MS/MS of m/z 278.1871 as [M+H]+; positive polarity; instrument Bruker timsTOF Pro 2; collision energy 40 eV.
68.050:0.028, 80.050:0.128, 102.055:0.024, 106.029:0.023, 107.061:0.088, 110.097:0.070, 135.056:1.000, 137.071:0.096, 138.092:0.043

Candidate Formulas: C8H23N9S (+0.4 ppm), C15H23N3O2 (+2.9 ppm), C10H24ClN7 (+6.0 ppm); 8 CHNOPSFCl formulas within 10 ppm
Formula: C15H23N3O2
Fragments: 137.071 C7H9N2O+; 135.056 C7H7N2O+; 80.050 C5H6N+
Rdbe: 6
Smiles: CNc1ccc(C(=O)N2CCCCC(COC)C2)cn1
Name: 5-[3-(methoxymethyl)azepane-1-carbonyl]-N-methylpyridin-2-amine
